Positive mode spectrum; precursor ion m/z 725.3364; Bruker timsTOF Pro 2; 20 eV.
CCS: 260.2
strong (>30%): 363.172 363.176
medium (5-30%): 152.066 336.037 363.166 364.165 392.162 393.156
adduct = [2M+H]+
formula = C22H22N2O3
fragments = 363.172 C22H23N2O3+
